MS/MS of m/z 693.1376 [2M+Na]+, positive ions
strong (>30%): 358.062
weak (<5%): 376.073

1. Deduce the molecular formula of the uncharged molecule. C18H13N3O2S
2. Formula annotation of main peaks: 358.062 C18H13N3NaO2S+
3. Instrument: Bruker timsTOF Pro 2
4. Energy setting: 20 eV
5. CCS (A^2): 251.7
